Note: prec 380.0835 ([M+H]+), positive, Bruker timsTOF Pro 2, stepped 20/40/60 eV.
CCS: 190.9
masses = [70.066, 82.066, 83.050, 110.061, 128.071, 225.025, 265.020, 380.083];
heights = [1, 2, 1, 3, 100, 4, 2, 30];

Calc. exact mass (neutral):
379.0757
Any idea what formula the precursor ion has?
C17H19ClN3O3S+
What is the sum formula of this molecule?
C17H18ClN3O3S
From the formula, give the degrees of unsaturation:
10
functional_groups:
carboxylic acid, amide, tertiary amine, benzene ring, pyrrolidine, thiazole, aryl chloride
Best-matching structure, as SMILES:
Clc1ccc(-c2nc(NC(=O)CN3CCC(C(=O)O)C3)sc2C)cc1
